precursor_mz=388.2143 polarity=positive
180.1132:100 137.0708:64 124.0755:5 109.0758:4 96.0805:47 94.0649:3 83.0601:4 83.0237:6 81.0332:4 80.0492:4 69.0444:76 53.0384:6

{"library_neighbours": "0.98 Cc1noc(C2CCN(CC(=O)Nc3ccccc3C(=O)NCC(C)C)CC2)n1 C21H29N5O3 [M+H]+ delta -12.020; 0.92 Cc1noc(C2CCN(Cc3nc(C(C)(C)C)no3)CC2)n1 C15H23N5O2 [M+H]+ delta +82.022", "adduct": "[M+H]+", "formula": "C20H26FN5O2", "fragments": "180.1132 C9H14N3O+, 137.0708 C7H9N2O+, 124.0755 C7H10NO+, 96.0805 C6H10N+, 83.0601 C4H7N2+, 83.0237 C3H3N2O+, 69.0444 C3H5N2+, 53.0384 C4H5+", "smiles": "Cc1noc(C2CCN(CC(=O)N3CCN(c4ccccc4F)CC3)CC2)n1", "instrument": "Orbitrap ID-X", "collision_energy": "NCE 60"}
